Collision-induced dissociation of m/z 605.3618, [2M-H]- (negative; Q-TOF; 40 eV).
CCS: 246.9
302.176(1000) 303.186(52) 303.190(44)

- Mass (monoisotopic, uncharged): 303.1834
- Provide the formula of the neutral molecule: C18H25NO3
- Which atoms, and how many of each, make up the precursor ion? C36H49N2O6-
- Total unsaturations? 7
- Report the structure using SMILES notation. O=C(O)C1CCCCN1Cc1cccc(OC2CCCC2)c1
